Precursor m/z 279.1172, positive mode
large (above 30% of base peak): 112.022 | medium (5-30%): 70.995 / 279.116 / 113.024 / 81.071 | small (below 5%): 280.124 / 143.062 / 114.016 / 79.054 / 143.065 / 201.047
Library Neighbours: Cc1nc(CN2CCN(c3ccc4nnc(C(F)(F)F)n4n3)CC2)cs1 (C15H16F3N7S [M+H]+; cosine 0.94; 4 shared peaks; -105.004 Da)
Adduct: [M+H-H2O]+
Candidate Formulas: C14H20N2O3S (+3.5 ppm), C11H19ClF2N4O (-3.6 ppm), C13H22ClFO4 (+4.8 ppm); 33 CHNOPSFCl formulas within 10 ppm
Formula: C14H20N2O3S
Precursor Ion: C14H19N2O2S+
Fragments: 112.022 C5H6NS+, 81.071 C6H9+
Groups: carboxylic acid, amide, thiazole
Smiles: Cc1nc(CN(C)C(=O)C2CCCC(C(=O)O)C2)cs1
Name: 3-{methyl[(2-methyl-1,3-thiazol-4-yl)methyl]carbamoyl}cyclohexane-1-carboxylic acid
Instrument: Bruker timsTOF Pro 2
Collision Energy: 20/40/60 eV combined
Ccs: 160.6
